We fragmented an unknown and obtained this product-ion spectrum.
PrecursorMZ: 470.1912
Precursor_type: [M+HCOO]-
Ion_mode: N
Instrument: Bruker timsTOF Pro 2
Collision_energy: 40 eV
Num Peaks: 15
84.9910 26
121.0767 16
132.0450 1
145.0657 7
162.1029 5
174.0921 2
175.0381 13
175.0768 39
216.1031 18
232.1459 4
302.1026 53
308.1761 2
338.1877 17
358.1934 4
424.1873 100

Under [M+HCOO]-, neutral M equals 470.1912 - 44.9982 = 425.1930 Da.
Accurate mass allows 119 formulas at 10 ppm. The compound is C21H26F3N3O3 (+0.9 ppm, 9 rings plus double bonds).
Fragment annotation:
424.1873 C21H25F3N3O3-, loss of formic acid from the adduct (CH2O2)
338.1877 C20H24N3O2-, loss of C2H3F3O3
216.1031 C13H14NO2-, loss of C9H13F3N2O3
175.0768 C11H11O2-, loss of C11H16F3N3O3
175.0381 C8H6F3O-, loss of C14H21N3O4
162.1029 C9H12N3-, loss of C13H15F3O5
145.0657 C10H9O-, loss of C12H18F3N3O4
121.0767 C7H9N2-, loss of C15H18F3NO5
84.9910 CF3O-, loss of C21H27N3O4
Fragment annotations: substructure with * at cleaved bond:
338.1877 *c1cccc(C2(NC(=O)CC(C)c3c(C)n[nH]c3C)CCOCC2)c1
216.1031 *CC(=O)NC1(c2cccc(*)c2)CCOCC1
175.0768 *Oc1cccc(C2(*)CCOCC2)c1
121.0767 *C(C)c1c(C)n[nH]c1C
Verdict: Cc1n[nH]c(C)c1C(C)CC(=O)NC1(c2cccc(OC(F)(F)F)c2)CCOCC1 (formula C21H26F3N3O3).
